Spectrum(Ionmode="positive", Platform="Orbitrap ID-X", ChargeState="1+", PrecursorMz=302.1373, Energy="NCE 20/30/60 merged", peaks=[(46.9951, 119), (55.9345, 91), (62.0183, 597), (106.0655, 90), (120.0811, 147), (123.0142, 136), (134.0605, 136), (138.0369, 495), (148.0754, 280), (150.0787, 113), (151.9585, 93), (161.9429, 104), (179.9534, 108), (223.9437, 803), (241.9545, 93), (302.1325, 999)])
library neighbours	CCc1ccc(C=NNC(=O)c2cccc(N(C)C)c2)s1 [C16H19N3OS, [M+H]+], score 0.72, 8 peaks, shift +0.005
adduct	[M+H]+
candidate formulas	C18H20FNS (-0.1 ppm), C10H24NO7P (+3.3 ppm), C15H18F3NO2 (+3.5 ppm), C9H20FN3O7 (+5.0 ppm); 17 CHNOPSFCl formulas within 5 ppm
formula	C15H18F3NO2
fragments	134.0605 C8H8NO+, 120.0811 C8H10N+, 106.0655 C7H8N+
smiles	CC1(CNC(=O)c2cccc(C(F)(F)F)c2)CCOCC1
